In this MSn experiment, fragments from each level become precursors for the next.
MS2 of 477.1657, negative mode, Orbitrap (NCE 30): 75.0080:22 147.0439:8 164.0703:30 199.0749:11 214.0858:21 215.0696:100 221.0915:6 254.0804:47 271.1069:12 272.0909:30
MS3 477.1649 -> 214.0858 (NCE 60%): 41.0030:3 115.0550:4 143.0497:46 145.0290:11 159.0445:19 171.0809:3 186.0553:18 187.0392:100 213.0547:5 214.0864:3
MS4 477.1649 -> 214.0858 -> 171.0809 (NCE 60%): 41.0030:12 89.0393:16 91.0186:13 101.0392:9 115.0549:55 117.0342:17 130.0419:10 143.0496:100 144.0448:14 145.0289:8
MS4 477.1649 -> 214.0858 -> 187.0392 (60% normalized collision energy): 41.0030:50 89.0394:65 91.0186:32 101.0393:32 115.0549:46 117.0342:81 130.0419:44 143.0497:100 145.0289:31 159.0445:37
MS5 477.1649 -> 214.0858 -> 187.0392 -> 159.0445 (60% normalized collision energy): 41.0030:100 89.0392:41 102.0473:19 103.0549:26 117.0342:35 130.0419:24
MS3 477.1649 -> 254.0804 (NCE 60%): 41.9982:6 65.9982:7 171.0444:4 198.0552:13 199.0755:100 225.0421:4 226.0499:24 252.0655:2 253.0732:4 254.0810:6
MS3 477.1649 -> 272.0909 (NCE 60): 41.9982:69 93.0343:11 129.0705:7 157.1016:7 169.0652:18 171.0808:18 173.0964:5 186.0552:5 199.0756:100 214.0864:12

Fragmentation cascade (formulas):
C26H25N2O7- -(C13H13NO5)-> C13H12NO2- -(CHNO)-> C12H11O-
C26H25N2O7- -(C11H13NO4)-> C15H12NO3-
C26H25N2O7- -(C11H11NO3)-> C15H14NO4-
Fragmented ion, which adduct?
[M-H]-
Neutral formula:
C26H26N2O7
Chemical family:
Organic acids and derivatives / Carboxylic acids and derivatives
Name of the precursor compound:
EiM07-17378
Q: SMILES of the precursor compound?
O=C(COc1ccc2c3c(c(=O)oc2c1)CCCC3)NCC(=O)NC(Cc1ccccc1)C(=O)O
